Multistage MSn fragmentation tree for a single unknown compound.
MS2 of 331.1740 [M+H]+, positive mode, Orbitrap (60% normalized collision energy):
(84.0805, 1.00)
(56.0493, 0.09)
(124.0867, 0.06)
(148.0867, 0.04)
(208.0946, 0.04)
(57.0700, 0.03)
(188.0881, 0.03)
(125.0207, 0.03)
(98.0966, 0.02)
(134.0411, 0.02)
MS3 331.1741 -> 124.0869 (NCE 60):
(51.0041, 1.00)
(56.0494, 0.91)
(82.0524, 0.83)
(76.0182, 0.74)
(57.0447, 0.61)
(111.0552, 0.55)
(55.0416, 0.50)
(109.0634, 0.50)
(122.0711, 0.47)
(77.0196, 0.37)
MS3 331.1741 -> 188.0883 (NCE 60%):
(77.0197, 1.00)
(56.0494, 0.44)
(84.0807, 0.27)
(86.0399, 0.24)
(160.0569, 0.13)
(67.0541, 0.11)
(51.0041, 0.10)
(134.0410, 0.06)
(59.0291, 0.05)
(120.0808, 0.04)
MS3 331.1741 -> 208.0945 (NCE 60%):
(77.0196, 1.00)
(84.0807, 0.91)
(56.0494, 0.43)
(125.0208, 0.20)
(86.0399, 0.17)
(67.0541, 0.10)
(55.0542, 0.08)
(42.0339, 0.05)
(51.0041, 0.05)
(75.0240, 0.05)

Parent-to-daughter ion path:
C15H22F3N4O+ -(C9H12F3NO)-> C6H10N3+
C15H22F3N4O+ -(C6H10FN3)-> C9H12F2NO+
C15H22F3N4O+ -(C6H9N3)-> C9H13F3NO+
- What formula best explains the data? C15H21F3N4O
- Structural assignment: Cc1cnc(N(C)C2CCCN(C(=O)CCC(F)(F)F)C2)nc1
